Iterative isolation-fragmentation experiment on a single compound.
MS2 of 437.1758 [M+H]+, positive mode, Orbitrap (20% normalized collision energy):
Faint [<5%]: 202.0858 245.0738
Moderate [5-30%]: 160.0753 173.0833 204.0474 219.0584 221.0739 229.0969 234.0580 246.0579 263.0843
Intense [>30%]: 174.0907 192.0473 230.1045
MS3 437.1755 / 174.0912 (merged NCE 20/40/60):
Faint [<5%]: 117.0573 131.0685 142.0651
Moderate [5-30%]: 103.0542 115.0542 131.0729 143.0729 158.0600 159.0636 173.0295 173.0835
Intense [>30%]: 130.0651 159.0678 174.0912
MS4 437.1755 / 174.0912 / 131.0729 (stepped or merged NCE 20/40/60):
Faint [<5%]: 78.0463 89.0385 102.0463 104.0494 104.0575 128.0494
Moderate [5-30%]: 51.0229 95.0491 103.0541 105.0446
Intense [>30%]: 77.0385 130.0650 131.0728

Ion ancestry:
C22H25N6O2S+, minus C11H13N5OS gives C11H12NO+, minus C2H3O gives C9H9N+
Formula	C22H24N6O2S
Smiles	c1c(OC)ccc2c(CCNC(=O)CSc3nnnn3-c3ccccc3CC)c[nH]c12
